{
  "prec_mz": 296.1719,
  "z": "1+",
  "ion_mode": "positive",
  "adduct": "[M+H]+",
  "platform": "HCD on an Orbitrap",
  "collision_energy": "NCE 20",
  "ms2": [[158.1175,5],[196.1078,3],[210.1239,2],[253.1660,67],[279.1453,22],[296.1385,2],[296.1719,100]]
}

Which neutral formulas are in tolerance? C13H21N5O3 (+0.6 ppm), C11H23F2N5S (+1.4 ppm), C13H29NO2S2 (+2.2 ppm), C10H22FN5O4 (-3.2 ppm), C8H22ClN9O (+3.5 ppm); 6 CHNOPSFCl formulas within 5 ppm
Molecular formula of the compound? C13H21N5O3
What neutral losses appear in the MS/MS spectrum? H3N (ammonia) to 279.1453; CHNO (isocyanic acid) to 253.1660
Number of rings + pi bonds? 6
Resolved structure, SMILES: COCc1nc(OC)cc(N2CCCN(C(N)=O)CC2)n1
Known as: 4-[6-methoxy-2-(methoxymethyl)pyrimidin-4-yl]-1,4-diazepane-1-carboxamide
